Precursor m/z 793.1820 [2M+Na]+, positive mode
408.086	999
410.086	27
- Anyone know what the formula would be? C18H18F3NO3S
- Instrument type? Bruker timsTOF Pro 2
- CE: 20 eV
- Collision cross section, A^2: 268.8
